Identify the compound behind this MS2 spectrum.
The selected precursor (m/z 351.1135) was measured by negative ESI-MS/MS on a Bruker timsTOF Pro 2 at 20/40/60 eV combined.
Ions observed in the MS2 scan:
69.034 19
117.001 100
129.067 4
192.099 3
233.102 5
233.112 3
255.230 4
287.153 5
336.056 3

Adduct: [M-H]-
Fragments: 287.153 C15H19N4O2-, 117.001 C4H5O2S-, 69.034 C4H5O-
Neutral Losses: O2S (sulfur dioxide) to 287.153
Formula: C15H20N4O4S
Smiles: COCCN(Cc1nc(-c2cccnc2)no1)C1CCS(=O)(=O)C1
